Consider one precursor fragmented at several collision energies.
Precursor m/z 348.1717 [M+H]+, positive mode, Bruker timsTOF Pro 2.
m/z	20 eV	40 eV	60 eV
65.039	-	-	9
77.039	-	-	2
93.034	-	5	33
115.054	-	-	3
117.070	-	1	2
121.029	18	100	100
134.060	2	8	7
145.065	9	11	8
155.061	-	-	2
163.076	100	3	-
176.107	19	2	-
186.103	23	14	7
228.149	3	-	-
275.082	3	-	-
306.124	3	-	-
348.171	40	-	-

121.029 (C7H5O2+) becomes the base peak at high energy, while 163.076 (C10H11O2+) holds that role at low energy.
- Formula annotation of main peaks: 186.103 C11H12N3+, 176.107 C11H14NO+, 163.076 C10H11O2+, 145.065 C10H9O+, 121.029 C7H5O2+, 93.034 C6H5O+
- Empirical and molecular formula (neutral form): C21H21N3O2
- What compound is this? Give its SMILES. CC(C)Oc1ccccc1C(=O)N(C)c1ccc(-c2ccccc2)nn1
